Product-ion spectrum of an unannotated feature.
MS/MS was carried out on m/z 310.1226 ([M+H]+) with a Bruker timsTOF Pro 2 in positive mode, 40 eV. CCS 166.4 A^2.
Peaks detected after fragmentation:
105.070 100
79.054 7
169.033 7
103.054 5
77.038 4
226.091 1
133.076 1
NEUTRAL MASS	309.1147
FORMULA	C14H19N3O3S
SMILES	Cc1ccc(S(=O)(=O)N(C)C(C)c2nc(C)no2)c(C)c1
